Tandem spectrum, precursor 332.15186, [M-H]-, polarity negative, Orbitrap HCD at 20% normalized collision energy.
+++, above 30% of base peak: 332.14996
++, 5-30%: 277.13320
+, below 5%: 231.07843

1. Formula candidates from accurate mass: C19H19N5O (+0.5 ppm), C16H28FNOS2 (-1.5 ppm), C12H25F2NO7 (-2.3 ppm), C8H22ClF2N9O (-3.8 ppm); 19 CHNOPSFCl formulas within 5 ppm
2. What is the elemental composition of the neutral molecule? C19H19N5O
3. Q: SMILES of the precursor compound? COCCCNc1nc2c(-c3ccccc3)nnn2c2ccccc12
